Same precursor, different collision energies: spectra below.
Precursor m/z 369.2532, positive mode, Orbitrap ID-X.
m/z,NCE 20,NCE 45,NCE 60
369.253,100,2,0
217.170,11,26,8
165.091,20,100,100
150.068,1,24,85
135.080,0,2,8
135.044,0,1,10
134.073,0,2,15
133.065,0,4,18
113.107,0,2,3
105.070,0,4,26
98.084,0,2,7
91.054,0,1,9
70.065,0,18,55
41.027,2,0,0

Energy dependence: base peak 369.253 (C23H33N2O2+) at low CE -> 165.091 (C10H13O2+) at high CE.
{"adduct": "[M+H]+", "formula": "C23H32N2O2", "smiles": "COc1ccc(CCN2CCN(CCCc3ccccc3)CC2)cc1OC", "name": "Cutamesine"}
